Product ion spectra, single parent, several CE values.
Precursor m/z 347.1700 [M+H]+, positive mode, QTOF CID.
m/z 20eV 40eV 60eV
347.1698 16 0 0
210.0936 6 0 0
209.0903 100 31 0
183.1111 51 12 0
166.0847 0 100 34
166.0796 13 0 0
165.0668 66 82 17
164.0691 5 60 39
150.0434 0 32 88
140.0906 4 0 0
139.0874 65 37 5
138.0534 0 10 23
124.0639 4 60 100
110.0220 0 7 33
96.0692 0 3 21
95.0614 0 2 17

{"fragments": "209.0903 C8H12F3N2O+; 183.1111 C7H14F3N2+; 166.0847 C7H11F3N+; 165.0668 C8H9N2O2+; 164.0691 C7H9F3N+; 138.0534 C5H7F3N+; 110.0220 C3H3F3N+; 96.0692 C5H8N2+", "formula": "C15H21F3N4O2", "smiles": "COc1ncc(C)cc1NC(=O)NCC1CCN(CC(F)(F)F)C1"}
